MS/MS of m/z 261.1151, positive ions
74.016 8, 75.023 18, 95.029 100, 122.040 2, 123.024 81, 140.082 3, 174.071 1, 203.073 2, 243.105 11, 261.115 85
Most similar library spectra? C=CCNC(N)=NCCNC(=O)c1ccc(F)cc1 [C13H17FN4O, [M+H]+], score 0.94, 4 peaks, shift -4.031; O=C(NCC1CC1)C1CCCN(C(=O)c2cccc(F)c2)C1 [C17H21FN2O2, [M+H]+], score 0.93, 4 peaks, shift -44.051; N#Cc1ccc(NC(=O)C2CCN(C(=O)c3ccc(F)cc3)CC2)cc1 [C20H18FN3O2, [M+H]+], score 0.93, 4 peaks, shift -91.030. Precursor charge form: [M+H]+. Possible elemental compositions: C13H13FN4O (+1.9 ppm), C16H12N4 (+6.3 ppm), C8H19F2N2O3P (-8.9 ppm); 19 CHNOPSFCl formulas within 10 ppm. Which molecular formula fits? C13H13FN4O. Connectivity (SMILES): Cc1nnc(NC(=O)c2cccc(F)c2)n1C1CC1. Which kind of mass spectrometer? Bruker timsTOF Pro 2. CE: 20/40/60 eV combined. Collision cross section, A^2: 156.4.
